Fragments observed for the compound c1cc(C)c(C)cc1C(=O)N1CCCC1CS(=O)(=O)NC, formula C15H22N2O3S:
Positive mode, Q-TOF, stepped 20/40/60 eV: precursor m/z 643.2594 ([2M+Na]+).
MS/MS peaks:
strong (>30%): 333.125
medium (5-30%): 216.138
CCS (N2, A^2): 250.1
